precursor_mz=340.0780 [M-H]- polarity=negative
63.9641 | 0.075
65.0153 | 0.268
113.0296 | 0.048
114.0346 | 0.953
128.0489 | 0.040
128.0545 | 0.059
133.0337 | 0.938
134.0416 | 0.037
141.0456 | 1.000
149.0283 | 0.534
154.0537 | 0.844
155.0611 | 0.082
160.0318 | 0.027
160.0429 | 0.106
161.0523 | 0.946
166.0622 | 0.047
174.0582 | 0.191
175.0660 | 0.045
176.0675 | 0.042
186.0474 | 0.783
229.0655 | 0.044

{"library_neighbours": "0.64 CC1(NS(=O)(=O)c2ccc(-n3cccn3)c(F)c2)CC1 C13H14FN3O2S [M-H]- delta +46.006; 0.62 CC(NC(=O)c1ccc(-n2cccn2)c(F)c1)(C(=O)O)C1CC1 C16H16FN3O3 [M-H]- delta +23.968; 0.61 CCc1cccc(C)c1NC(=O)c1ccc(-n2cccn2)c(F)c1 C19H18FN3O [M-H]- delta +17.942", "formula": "C14H16FN3O4S", "name": "methyl 2-[3-fluoro-4-(1H-pyrazol-1-yl)benzenesulfonamido]-2-methylpropanoate", "smiles": "COC(=O)C(C)(C)NS(=O)(=O)c1ccc(-n2cccn2)c(F)c1", "instrument": "Bruker timsTOF Pro 2", "collision_energy": "60 eV", "ccs": "175.2"}
